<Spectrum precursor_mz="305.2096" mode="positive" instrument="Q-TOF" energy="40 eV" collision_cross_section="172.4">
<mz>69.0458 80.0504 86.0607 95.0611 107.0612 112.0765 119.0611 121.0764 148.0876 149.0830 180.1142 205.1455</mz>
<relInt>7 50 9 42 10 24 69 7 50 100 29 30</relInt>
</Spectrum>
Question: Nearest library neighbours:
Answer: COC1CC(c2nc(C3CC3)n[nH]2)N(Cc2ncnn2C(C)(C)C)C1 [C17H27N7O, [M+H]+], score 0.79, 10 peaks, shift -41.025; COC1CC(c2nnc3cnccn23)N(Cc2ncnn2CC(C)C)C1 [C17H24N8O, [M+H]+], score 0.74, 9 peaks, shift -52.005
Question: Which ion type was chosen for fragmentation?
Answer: [M+H]+
Question: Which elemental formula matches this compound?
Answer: C15H24N6O
Question: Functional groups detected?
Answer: methoxy, tertiary amine, pyrrolidine, imidazole
Question: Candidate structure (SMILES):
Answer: COC1CC(c2ncc[nH]2)N(Cc2ncnn2CC(C)C)C1
Question: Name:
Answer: 5-{[(4R)-2-(1H-imidazol-2-yl)-4-methoxypyrrolidin-1-yl]methyl}-1-(2-methylpropyl)-1H-1,2,4-triazole
